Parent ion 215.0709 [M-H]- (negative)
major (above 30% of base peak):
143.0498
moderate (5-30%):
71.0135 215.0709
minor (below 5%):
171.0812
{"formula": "C13H12O3", "rdbe": "8", "smiles": "CC(Oc1ccc2ccccc2c1)C(=O)O", "name": "(2S)-2-(naphthalen-2-yloxy)propanoic acid", "instrument": "Orbitrap ID-X", "collision_energy": "15% (normalized)"}
